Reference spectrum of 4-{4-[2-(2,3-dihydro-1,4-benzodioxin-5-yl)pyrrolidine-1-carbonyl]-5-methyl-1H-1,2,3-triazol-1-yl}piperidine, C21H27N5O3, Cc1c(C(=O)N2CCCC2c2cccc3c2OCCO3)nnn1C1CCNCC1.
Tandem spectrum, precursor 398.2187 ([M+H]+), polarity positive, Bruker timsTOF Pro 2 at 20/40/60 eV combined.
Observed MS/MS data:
# intense
398.2190 84.0809 189.0914 301.1549 262.1661
# moderate
82.0651 315.1449 218.0818 287.1392 190.0899 179.0928 272.1282 136.0759 220.0964 149.0599 204.1023
CCS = 197.1
